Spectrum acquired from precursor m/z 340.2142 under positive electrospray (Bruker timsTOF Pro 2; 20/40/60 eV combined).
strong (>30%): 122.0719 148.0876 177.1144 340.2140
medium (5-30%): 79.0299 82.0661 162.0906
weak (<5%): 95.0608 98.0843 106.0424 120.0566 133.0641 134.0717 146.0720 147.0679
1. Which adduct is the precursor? [M+H]+
2. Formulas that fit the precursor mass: C19H25N5O (+3.0 ppm), C13H27F2N5O3 (-3.8 ppm), C12H30N5O4P (+10.0 ppm); 21 CHNOPSFCl formulas within 10 ppm
3. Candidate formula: C19H25N5O
4. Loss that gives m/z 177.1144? C10H13NO
5. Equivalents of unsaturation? 10
6. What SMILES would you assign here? Cc1cc(C)c(NC(=O)CN2CCN(c3cnccn3)CC2)c(C)c1
